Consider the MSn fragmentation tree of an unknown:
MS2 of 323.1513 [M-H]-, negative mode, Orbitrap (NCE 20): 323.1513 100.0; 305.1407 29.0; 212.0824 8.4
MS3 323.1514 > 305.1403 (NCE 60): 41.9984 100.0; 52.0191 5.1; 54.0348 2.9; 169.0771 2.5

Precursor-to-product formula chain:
C18H19N4O2- -(H2O)-> C18H17N4O-
Q: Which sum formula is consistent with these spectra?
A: C18H20N4O2
Q: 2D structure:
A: Cc1ccc(-c2ccc(C(=O)NC3CCC(C(N)=O)C3)cc2)nn1
Q: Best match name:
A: rac-N-[(1R,3S)-3-carbamoylcyclopentyl]-4-(6-methylpyridazin-3-yl)benzamide
